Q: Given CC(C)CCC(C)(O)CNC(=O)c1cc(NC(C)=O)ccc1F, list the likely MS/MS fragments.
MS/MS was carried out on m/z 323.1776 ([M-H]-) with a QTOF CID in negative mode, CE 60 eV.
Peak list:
82.0303;59.8 = C4H4NO-
90.0353;35.9 = C6H4N-
110.0414;100.0 = C6H5FN-
114.0338;4.0 = C8H4N-
132.0449;95.5 = C8H6NO-
136.0200;6.7 = C7H3FNO-
152.0518;6.3 = C8H7FNO-
159.0613;4.2
